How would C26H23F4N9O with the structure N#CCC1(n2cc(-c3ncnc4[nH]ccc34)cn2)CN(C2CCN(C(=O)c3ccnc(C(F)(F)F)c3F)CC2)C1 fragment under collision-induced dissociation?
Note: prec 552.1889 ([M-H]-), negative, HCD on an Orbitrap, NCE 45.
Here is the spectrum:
157.0519=13 / 184.0627=100
